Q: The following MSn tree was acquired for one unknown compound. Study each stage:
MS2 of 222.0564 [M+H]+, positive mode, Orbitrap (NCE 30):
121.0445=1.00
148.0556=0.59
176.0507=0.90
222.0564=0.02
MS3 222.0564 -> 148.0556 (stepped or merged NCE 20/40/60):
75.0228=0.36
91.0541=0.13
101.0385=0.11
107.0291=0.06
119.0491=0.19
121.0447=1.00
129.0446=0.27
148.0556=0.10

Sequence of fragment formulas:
C11H9FNO3+ -(C2H2O3)-> C9H7FN+
{"formula": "C11H8FNO3", "smiles": "O=C(O)Cc1coc(-c2ccc(F)cc2)n1"}
